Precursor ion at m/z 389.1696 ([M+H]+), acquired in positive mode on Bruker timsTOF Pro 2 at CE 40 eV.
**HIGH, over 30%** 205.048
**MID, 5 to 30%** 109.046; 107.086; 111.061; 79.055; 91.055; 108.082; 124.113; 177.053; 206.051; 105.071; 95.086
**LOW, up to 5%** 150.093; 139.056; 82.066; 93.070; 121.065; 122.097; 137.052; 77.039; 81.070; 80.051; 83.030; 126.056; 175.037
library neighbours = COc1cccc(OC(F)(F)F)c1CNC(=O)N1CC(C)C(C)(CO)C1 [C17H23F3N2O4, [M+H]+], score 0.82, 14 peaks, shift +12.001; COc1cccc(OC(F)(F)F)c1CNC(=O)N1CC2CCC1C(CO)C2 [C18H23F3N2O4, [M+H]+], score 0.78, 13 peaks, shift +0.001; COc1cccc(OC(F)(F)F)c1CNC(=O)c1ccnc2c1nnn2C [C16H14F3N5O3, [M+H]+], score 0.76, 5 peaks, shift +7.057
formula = C18H23F3N2O4
fragments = 205.048 C9H8F3O2+; 107.086 C8H11+; 91.055 C7H7+
smiles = COc1cccc(OC(F)(F)F)c1CNC(=O)N1CCC(O)(C2CC2)CC1
